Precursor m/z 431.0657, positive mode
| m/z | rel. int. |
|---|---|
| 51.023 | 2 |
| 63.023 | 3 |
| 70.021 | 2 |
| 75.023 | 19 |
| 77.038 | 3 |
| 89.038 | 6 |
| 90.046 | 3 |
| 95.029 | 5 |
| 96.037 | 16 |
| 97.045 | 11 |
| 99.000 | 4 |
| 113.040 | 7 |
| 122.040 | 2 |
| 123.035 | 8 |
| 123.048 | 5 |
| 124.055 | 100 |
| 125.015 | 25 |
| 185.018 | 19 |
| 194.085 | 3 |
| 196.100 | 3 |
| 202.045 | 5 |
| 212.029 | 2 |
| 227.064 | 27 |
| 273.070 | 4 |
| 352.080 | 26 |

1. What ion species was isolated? [M+H]+
2. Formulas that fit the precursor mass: C15H16Cl2F4N4O2 (-0.5 ppm), C18H20ClFN2O3S2 (-0.9 ppm), C22H6F4N6 (-1.4 ppm); 166 CHNOPSFCl formulas within 5 ppm
3. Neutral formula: C18H20ClFN2O3S2
4. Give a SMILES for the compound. CS(=O)(=O)N(CC(=O)NCCSCc1cccc(Cl)c1)c1ccc(F)cc1
5. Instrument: Orbitrap ID-X, MSn scans merged into one pseudo-MS2
6. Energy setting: stepped or merged NCE 20/30/40/60
